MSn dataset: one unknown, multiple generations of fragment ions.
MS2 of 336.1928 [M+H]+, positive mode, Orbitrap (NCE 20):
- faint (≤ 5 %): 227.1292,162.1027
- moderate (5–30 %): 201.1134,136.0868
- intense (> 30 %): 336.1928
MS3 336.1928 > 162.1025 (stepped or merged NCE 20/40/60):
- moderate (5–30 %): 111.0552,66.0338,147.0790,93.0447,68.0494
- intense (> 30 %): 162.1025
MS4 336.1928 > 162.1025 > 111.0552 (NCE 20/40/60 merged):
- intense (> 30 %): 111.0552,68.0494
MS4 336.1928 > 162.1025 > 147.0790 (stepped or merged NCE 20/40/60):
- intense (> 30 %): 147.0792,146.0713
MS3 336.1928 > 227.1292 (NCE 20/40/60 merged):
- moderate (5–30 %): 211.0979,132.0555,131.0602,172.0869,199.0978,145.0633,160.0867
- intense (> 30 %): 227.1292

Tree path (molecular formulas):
C18H22N7+ -(C9H10N4)-> C9H12N3+ -(CH3)-> C8H9N3+
C18H22N7+ -(C5H7N3)-> C13H15N4+
Question: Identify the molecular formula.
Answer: C18H21N7
Question: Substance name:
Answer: 2-(4-{2-cyclopropylpyrazolo[1,5-a]pyrazin-4-yl}piperazin-1-yl)-4-methylpyrimidine
Question: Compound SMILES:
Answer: n1c(C)ccnc1N1CCN(c2nccn3nc(C4CC4)cc23)CC1
